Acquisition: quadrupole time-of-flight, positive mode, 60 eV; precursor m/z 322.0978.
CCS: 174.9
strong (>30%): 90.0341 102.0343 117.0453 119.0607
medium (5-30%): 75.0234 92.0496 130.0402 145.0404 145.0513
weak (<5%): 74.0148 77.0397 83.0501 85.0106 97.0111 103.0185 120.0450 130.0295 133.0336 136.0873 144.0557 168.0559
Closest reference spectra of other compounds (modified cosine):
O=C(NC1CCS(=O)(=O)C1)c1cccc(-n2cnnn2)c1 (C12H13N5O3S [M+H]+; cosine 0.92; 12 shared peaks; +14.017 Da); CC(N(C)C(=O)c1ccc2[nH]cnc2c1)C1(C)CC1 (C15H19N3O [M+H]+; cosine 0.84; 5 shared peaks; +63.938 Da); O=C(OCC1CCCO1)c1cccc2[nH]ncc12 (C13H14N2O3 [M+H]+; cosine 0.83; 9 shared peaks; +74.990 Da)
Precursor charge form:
[M+H]+
What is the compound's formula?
C13H15N5O3S
Ion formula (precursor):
C13H16N5O3S+
Deduced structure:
CC1(NC(=O)c2cccc(-n3cnnn3)c2)CCS(=O)(=O)C1
